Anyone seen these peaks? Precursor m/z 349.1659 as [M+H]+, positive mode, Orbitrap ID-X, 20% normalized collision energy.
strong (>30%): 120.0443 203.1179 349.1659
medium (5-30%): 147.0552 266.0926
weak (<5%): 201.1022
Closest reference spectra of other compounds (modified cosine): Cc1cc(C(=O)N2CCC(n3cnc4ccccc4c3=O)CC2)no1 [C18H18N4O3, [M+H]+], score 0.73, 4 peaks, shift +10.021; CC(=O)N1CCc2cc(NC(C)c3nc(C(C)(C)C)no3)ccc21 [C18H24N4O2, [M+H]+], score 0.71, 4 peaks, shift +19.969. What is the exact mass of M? 348.1586. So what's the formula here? C20H20N4O2. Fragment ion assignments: 203.1179 C12H15N2O+; 201.1022 C12H13N2O+; 147.0552 C8H7N2O+; 120.0443 C7H6NO+. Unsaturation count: 13. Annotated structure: Cc1ccncc1C(=O)N1CCC(n2cnc3ccccc3c2=O)CC1.
